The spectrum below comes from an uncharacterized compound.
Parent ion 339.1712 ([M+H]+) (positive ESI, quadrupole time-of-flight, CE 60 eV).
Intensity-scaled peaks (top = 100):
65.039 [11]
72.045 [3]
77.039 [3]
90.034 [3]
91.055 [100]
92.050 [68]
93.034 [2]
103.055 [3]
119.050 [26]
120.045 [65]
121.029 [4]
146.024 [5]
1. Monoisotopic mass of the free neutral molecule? 338.1630
2. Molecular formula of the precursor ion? C20H23N2O3+
3. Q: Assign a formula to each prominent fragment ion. 120.045 C7H6NO+, 92.050 C6H6N+, 91.055 C7H7+
4. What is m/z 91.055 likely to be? C7H7+
5. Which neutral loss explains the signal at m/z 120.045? C13H17NO2
6. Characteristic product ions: 91.055 = benzyl/tropylium, 77.039 = phenyl
7. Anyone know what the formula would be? C20H22N2O3
8. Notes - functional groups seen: amide, benzene ring
9. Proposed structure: CCN(CC)C(=O)c1ccc(NC(=O)C2Cc3ccccc3O2)cc1
